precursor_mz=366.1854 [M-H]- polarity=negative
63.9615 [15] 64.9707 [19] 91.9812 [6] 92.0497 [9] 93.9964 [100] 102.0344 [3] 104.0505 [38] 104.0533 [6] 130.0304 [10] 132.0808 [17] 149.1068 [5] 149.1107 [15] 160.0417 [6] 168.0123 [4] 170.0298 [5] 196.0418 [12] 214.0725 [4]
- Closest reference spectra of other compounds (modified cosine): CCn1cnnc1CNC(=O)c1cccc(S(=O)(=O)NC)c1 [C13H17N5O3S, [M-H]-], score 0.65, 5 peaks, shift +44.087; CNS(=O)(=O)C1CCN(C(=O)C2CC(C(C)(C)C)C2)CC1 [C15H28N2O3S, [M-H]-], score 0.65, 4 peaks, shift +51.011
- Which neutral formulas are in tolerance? C18H29N3O3S (-0.8 ppm), C12H30N7O2PS (+2.0 ppm), C19H30NO4P (+3.9 ppm), C18H26FN3O4 (+5.3 ppm), C12H27FN7O3P (+8.1 ppm); 45 CHNOPSFCl formulas within 10 ppm
- Deduce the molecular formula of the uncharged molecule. C18H29N3O3S
- Assigned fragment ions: 132.0808 C9H10N-, 93.9964 CH4NO2S-, 92.0497 C6H6N-, 64.9707 HO2S-, 63.9615 O2S-
- Identify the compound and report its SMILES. CNS(=O)(=O)c1cccc(C(C)NC(=O)NC2CCC(C)(C)CC2)c1
- Instrument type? Bruker timsTOF Pro 2
- Energy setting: 60 eV
- CCS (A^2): 190.1
